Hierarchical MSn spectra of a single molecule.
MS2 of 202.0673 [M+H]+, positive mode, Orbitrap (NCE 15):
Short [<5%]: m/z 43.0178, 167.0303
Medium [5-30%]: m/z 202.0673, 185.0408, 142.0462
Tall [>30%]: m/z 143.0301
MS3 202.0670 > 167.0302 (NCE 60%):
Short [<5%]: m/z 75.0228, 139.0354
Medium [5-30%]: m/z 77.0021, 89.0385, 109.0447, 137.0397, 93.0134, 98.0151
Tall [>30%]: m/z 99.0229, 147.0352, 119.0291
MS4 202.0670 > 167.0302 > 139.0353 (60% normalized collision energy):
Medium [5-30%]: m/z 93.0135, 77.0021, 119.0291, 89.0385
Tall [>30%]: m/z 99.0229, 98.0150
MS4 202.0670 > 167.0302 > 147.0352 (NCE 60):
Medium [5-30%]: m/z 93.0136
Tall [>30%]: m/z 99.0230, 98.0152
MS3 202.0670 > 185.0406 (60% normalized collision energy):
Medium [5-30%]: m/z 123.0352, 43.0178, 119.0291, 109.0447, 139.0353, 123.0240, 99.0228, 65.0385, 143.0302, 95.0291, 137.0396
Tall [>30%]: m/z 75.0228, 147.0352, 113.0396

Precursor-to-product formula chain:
C9H10F2NO2+ -(H5NO)-> C9H5F2O+ -(CO)-> C8H5F2+
C9H10F2NO2+ -(H3N)-> C9H7F2O2+
Formula	C9H9F2NO2
Smiles	NC(CC(=O)O)c1c(F)cccc1F
